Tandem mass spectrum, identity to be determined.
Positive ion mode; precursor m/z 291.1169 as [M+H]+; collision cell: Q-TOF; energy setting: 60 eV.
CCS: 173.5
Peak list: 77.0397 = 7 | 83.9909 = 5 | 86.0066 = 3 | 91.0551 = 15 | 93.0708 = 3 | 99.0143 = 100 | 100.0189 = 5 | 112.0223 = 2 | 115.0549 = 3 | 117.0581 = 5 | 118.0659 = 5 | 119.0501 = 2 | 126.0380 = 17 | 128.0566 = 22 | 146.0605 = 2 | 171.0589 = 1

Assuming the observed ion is [M+H]+, M is 291.1169 - 1.0073 = 290.1096 Da.
At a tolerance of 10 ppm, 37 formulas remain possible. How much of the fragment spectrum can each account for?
C12H19FN2O3S -1.4 ppm, 99%
C15H18N2O2S +2.5 ppm, 100%
C12H16F2N2O4 +6.2 ppm, 99%
C8H15FN8OS +7.8 ppm, 100%
C8H18F3N4O2P -8.0 ppm, 97%
Both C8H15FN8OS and C15H18N2O2S rationalize the MS/MS pattern to the same extent, and the correct formula is C15H18N2O2S (+2.5 ppm, RDBE 8).
Subformula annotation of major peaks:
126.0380 C6H8NS+, loss of C9H11NO2
118.0659 C8H8N+, loss of C7H11NO2S
117.0581 C8H7N+, loss of C7H12NO2S
99.0143 C4H5NS+, loss of C11H14NO2
91.0551 C7H7+, loss of C8H12N2O2S; benzyl/tropylium
86.0066 C3H4NS+, loss of C12H15NO2
83.9909 C3H2NS+, loss of C12H17NO2
77.0397 C6H5+, loss of C9H14N2O2S; phenyl
Here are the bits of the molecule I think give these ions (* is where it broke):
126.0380 *c1cnc(CCC)s1
118.0659 *Cc1ccccc1CN*
117.0581 *Cc1ccccc1CN*
99.0143 *Cc1ncc(*)s1
ID: CCCc1ncc(C(=O)NCc2ccccc2CO)s1  FORMULA: C15H18N2O2S
